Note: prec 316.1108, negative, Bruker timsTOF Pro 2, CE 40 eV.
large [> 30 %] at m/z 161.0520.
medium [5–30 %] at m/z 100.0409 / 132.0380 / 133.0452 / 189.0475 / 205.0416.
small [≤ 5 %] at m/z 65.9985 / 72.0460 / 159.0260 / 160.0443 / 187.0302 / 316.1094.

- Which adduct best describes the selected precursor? [M-H]-
- What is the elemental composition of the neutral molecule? C16H16FN3O3
- Structure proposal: CC(=O)N1CCC(OC(=O)c2c[nH]nc2-c2ccc(F)cc2)C1
- Name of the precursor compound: 1-acetylpyrrolidin-3-yl 3-(4-fluorophenyl)-1H-pyrazole-4-carboxylate
